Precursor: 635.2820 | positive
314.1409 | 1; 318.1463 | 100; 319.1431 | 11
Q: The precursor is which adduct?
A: [2M+H]+
Q: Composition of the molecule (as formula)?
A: C16H19N3O4
Q: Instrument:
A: Bruker timsTOF Pro 2
Q: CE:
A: 20 eV
Q: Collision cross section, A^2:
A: 230.2
